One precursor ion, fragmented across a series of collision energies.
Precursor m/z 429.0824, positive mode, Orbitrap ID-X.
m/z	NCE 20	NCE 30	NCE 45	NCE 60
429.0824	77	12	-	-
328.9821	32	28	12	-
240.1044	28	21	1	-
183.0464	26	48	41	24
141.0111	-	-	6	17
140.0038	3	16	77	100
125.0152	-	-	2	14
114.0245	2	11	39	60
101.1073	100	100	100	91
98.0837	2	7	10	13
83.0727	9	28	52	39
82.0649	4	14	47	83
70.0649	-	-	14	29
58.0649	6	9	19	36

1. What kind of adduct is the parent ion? [M+H]+
2. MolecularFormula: C17H21ClN4O3S2
3. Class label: Benzene and substituted derivatives / Benzenesulfonamides
4. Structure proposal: Cc1c(Cl)cccc1S(=O)(=O)Nc1nc(CC(=O)N2CCN(C)CC2)cs1
